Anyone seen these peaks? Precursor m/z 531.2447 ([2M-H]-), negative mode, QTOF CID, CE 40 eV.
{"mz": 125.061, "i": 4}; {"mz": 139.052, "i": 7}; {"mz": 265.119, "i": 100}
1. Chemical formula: C13H18N2O4
2. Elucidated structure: Cc1noc(C)c1C(=O)NC1CCC(C(=O)O)CC1
